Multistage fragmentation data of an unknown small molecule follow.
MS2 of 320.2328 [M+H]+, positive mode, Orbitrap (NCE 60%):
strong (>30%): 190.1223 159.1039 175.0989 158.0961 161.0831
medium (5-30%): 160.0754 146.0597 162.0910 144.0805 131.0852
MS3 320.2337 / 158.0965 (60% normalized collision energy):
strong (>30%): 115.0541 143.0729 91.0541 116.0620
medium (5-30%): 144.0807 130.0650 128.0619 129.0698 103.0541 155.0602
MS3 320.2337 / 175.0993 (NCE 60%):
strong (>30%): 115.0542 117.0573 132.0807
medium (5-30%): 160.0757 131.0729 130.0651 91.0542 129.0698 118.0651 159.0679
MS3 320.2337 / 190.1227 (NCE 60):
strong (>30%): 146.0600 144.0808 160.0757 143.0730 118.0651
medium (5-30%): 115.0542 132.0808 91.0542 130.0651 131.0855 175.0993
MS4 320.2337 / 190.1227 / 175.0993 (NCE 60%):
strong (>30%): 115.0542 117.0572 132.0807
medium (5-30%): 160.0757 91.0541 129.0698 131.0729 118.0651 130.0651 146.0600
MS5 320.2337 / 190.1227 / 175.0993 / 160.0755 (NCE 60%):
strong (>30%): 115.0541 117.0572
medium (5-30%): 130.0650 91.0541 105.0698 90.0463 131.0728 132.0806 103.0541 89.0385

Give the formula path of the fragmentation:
C18H30N3O2+, minus C7H18N2O2 gives C11H12N+
C18H30N3O2+, minus C7H17N2O gives C11H13NO+
C18H30N3O2+, minus C6H14N2O gives C12H16NO+, minus CH3 gives C11H13NO+, minus CH3 gives C10H10NO+
FORMULA	C18H29N3O2
SMILES	C1CN(CCO)CCN1C1CCCc2c(ccc(N)c2OC)C1
